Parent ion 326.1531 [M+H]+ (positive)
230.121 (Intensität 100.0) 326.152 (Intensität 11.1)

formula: C15H23N3O3S
fragments: 230.121 C11H20NO2S+
smiles: O=S1(=O)CCC(CN2CCC(COc3ncccn3)CC2)C1
instrument: Orbitrap ID-X
collision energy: NCE 20
